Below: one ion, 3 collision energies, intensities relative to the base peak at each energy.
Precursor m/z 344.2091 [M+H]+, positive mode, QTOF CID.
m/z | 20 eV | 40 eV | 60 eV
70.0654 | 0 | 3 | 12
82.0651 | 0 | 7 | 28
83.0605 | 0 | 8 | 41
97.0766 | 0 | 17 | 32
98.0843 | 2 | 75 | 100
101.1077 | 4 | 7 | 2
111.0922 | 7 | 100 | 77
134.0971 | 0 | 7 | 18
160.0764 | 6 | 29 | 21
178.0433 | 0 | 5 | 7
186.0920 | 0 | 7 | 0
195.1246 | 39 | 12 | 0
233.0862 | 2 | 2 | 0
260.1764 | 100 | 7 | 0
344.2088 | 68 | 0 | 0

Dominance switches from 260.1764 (C15H22N3O+) to 98.0843 (C5H10N2+) across the collision energy range.
{"formula": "C18H25N5O2", "smiles": "c1(CN2CCN(CC(=O)Nc3cccc(C)c3C)CC2)nc(C)no1"}
